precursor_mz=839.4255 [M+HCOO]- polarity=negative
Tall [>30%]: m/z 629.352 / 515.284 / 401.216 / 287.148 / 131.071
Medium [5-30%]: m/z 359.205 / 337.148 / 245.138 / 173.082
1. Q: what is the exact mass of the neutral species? 794.4300
2. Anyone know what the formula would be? C38H66O17
3. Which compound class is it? Carboxylic acids and derivatives / Hexacarboxylic acids and derivatives
4. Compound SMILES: CCC(C)C(OC(C)=O)C(=O)OC(C(=O)OC(C(=O)OC(C(=O)OC(C(=O)OCC(O)C(O)C(O)C(O)CO)C(C)CC)C(C)CC)C(C)CC)C(C)CC
5. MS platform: Orbitrap ID-X
6. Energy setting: 15% (normalized)
